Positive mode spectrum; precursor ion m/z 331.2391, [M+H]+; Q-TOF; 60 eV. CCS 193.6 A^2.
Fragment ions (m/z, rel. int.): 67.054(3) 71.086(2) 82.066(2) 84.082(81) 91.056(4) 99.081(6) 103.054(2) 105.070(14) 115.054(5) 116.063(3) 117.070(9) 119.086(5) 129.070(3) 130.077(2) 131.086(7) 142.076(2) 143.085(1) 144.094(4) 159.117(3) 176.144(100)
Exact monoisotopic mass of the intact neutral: 330.2307. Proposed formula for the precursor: C20H31N2O2+. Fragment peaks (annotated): 176.144 C12H18N+, 131.086 C10H11+, 117.070 C9H9+, 105.070 C8H9+, 84.082 C5H10N+. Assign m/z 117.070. C9H9+. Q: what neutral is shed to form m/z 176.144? C8H13NO2. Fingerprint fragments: 91.056 = benzyl/tropylium, 84.082 = tetrahydropyridinium (piperidine type). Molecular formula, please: C20H30N2O2. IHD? 7. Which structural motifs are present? amide, benzene ring, piperidine. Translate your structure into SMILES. C1CN(C(=O)CNC(=O)CC(C)(C)C)CCC1c1ccccc1C.
